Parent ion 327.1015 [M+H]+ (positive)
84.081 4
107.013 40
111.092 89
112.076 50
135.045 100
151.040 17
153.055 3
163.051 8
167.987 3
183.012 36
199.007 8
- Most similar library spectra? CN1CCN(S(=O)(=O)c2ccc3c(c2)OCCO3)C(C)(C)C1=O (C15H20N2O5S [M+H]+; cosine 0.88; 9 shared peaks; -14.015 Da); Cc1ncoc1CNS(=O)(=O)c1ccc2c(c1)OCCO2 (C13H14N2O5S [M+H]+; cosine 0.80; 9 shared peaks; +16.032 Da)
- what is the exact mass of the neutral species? 326.0936
- Formula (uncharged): C14H18N2O5S
- For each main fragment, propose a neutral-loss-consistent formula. 135.045 C8H7O2+; 112.076 C6H10NO+; 111.092 C6H11N2+
- In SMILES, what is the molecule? O=C1CCCN1CCNS(=O)(=O)c1ccc2c(c1)OCCO2
- Compound: N-[2-(2-oxopyrrolidin-1-yl)ethyl]-2,3-dihydro-1,4-benzodioxine-6-sulfonamide
- Instrument: Bruker timsTOF Pro 2
- Energy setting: 40 eV
- CCS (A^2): 172.2
